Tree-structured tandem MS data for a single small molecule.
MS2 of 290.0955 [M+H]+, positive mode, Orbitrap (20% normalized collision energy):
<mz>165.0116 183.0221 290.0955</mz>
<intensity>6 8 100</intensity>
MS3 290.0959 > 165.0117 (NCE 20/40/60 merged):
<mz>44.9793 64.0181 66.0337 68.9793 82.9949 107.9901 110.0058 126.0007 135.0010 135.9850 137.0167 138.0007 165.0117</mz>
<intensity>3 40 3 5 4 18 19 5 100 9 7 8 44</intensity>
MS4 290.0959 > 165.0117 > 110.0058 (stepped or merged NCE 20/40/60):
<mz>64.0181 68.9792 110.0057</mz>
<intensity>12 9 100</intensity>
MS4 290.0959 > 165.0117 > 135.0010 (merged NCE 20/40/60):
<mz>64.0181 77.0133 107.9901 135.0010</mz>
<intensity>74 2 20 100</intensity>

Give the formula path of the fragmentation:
C14H16N3O2S+ -(C7H11NO)-> C7H5N2OS+ -(C2HNO)-> C5H4NS+
C14H16N3O2S+ -(C7H11NO)-> C7H5N2OS+ -(CH2O)-> C6H3N2S+
What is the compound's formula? C14H15N3O2S. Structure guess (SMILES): CC(C)(C)c1cc(Cn2cnc3sccc3c2=O)no1.
